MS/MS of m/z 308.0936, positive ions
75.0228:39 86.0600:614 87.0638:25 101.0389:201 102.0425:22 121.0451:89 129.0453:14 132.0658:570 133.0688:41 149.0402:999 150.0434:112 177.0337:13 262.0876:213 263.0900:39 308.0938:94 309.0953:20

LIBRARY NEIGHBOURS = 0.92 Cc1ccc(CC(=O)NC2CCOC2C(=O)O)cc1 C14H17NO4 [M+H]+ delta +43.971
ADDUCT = [M+H]+
FORMULA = C15H14FNO5
PRECURSOR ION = C15H15FNO5+
FRAGMENTS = 262.0876 C14H13FNO3+, 149.0402 C9H6FO+, 132.0658 C5H10NO3+, 101.0389 C8H5+, 86.0600 C4H8NO+
SMILES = O=C(O)C1COCCN1C(=O)Cc1coc2cc(F)ccc12
INSTRUMENT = Bruker timsTOF Pro 2
COLLISION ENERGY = 20/40/60 eV combined
CCS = 167.2
